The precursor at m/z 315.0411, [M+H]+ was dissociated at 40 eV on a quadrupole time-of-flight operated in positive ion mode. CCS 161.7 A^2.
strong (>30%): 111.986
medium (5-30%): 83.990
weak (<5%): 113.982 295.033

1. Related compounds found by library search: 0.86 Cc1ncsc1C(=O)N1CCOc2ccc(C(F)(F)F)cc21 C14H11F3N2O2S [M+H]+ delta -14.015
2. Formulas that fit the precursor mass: C13H9F3N2O2S (+0.4 ppm), C8H13ClFN4O4P (-2.8 ppm), C13H15ClN2OS2 (+7.6 ppm); 90 CHNOPSFCl formulas within 10 ppm
3. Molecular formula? C13H9F3N2O2S
4. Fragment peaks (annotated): 111.986 C4H2NOS+, 83.990 C3H2NS+
5. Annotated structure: O=C(c1cscn1)N1CCOc2ccc(C(F)(F)F)cc21
